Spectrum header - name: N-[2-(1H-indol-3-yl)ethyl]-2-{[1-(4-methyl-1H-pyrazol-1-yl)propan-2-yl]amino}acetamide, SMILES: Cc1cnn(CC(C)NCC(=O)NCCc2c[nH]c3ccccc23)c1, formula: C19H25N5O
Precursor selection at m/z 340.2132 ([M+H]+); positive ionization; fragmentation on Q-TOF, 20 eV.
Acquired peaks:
m/z  int  ion
115.0872  0.07  C5H11N2O+
144.0813  0.23  C10H10N+
152.1188  0.57  C8H14N3+
161.1080  0.04  C10H13N2+
180.1139  0.04  C9H14N3O+
201.1393  0.03
258.1608  0.57  C15H20N3O+
340.2139  1.00  C19H26N5O+
CCS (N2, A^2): 179.9
